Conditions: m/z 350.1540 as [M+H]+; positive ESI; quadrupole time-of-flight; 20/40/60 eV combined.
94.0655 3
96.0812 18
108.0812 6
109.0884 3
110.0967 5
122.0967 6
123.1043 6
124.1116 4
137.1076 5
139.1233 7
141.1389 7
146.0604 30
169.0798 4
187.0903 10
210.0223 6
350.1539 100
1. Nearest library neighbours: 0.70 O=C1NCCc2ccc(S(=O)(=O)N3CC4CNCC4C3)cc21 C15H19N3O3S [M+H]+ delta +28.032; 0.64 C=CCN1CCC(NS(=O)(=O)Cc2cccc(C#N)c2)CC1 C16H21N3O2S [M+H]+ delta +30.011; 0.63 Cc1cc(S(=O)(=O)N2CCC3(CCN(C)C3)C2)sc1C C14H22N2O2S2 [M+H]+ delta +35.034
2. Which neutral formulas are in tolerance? C11H22F3N3O6 (+1.9 ppm), C17H23N3O3S (+2.0 ppm), C14H22ClF2N5O (-3.9 ppm), C12H23F4N3O2S (+5.8 ppm), C10H20FN9O2S (+6.5 ppm); 61 CHNOPSFCl formulas within 10 ppm
3. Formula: C17H23N3O3S
4. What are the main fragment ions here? 210.0223 C9H8NO3S+, 187.0903 C8H15N2OS+, 146.0604 C9H8NO+, 141.1389 C8H17N2+, 139.1233 C8H15N2+, 122.0967 C8H12N+, 108.0812 C7H10N+, 96.0812 C6H10N+
5. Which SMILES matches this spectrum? CN1CCC2CCN(S(=O)(=O)CCc3noc4ccccc34)C2C1
6. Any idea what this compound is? 3-[2-({6-methyl-octahydro-1H-pyrrolo[2,3-c]pyridin-1-yl}sulfonyl)ethyl]-1,2-benzoxazole
